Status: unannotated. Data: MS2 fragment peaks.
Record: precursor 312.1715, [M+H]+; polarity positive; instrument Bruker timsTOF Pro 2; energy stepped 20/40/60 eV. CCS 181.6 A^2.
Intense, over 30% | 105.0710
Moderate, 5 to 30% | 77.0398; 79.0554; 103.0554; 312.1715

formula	C18H21N3O2
smiles	Cc1ccccc1CN1CCN(C(=O)c2cc[nH]c(=O)c2)CC1
name	4-{4-[(2-methylphenyl)methyl]piperazine-1-carbonyl}-1,2-dihydropyridin-2-one
